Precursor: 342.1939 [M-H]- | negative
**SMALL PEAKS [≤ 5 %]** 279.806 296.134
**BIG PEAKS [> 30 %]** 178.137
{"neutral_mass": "343.2008", "candidate_formulas": "C18H25N5O2 (+1.0 ppm), C14H30FNO7 (+1.6 ppm), C16H30N3O3P (-3.8 ppm), C10H30ClN9S (-6.3 ppm); 28 CHNOPSFCl formulas within 10 ppm", "formula": "C18H25N5O2", "rdbe": "9", "smiles": "C1CC1c1onc(C)c1NC(=O)N1CCC(c2cnn(CC)c2)CC1", "name": "N-(5-cyclopropyl-3-methyl-1,2-oxazol-4-yl)-4-(1-ethyl-1H-pyrazol-4-yl)piperidine-1-carboxamide", "instrument": "Bruker timsTOF Pro 2", "collision_energy": "40/60 eV combined", "ccs": "209.6"}
